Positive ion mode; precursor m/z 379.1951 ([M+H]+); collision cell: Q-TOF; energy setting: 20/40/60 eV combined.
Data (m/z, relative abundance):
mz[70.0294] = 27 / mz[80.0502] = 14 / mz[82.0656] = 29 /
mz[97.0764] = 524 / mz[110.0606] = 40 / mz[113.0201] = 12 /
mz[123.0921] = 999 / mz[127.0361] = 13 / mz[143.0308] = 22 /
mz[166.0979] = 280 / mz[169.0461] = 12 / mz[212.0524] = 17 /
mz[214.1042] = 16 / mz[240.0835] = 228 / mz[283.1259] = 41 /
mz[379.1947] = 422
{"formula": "C19H24F2N4O2", "smiles": "Cc1c(C(C)NC(=O)N2CCC(Oc3ccc(F)cc3F)CC2)cnn1C"}
